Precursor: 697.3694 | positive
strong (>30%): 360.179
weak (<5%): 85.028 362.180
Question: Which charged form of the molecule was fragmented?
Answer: [2M+Na]+
Question: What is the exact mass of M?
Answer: 337.1903
Question: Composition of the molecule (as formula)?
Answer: C19H23N5O
Question: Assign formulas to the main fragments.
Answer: 360.179 C19H23N5NaO+
Question: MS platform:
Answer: Bruker timsTOF Pro 2
Question: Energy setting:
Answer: 60 eV
Question: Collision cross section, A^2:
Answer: 252.8
